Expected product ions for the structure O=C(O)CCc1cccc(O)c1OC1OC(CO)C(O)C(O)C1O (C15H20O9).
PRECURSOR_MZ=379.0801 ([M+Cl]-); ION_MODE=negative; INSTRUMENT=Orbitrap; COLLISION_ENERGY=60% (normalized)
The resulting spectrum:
strong (>30%): 137.0608
medium (5-30%): 122.0373 163.0401 181.0505
weak (<5%): 135.0452
